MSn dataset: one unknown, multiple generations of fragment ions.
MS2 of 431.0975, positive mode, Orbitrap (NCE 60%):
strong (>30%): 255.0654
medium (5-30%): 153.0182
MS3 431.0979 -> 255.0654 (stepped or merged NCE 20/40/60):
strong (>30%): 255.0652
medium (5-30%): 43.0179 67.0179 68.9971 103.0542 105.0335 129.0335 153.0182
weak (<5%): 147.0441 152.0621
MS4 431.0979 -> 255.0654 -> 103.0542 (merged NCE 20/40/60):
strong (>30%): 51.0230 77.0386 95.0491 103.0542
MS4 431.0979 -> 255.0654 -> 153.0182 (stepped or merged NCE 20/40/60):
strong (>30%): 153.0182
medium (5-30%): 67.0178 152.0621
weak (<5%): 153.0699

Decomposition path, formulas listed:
C21H19O10+ -(C6H8O6)-> C15H11O4+
Selected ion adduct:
[M+H]+
Which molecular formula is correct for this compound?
C21H18O10
Class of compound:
Flavonoid glycosides
What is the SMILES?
O=C(O)C1OC(Oc2cc(O)c3c(=O)cc(-c4ccccc4)oc3c2)C(O)C(O)C1O
Compound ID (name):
Chrysin 7-glucuronide
Most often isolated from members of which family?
Lamiaceae
